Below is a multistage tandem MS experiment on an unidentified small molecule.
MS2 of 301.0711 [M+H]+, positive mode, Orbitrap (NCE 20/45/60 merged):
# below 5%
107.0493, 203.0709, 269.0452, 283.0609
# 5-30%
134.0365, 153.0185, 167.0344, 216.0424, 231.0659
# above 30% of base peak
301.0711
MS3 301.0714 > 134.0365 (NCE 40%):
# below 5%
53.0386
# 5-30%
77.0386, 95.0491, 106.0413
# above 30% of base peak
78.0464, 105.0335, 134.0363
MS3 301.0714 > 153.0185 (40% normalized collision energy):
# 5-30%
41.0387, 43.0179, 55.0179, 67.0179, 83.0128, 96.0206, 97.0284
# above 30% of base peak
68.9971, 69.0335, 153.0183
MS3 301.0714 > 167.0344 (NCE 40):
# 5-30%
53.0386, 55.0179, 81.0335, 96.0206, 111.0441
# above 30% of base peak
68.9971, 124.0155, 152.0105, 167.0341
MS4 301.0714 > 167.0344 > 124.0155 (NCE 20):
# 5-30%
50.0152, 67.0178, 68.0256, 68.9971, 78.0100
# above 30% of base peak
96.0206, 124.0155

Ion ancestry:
C16H13O6+ -(C8H7O4)-> C8H6O2+
Question: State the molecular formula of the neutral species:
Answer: C16H12O6
Question: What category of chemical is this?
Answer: Isoflav-2-enes
Question: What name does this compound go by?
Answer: Barpisoflavone A
Question: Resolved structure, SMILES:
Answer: COc1cc(O)cc2occ(-c3ccc(O)cc3O)c(=O)c12
Question: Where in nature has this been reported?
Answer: Phaseolus coccineus, Lupinus luteus
